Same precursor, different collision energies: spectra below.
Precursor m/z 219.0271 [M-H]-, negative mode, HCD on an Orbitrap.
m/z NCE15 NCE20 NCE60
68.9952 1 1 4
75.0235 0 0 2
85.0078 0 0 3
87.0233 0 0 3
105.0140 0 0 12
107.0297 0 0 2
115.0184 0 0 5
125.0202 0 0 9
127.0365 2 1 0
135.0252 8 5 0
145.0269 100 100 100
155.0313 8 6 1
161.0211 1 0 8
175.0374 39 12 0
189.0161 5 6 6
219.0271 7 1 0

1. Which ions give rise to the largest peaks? 175.0374 C8H6F3O-, 145.0269 C7H4F3-
2. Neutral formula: C9H7F3O3
3. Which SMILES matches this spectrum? COc1cc(C(F)(F)F)ccc1C(=O)O
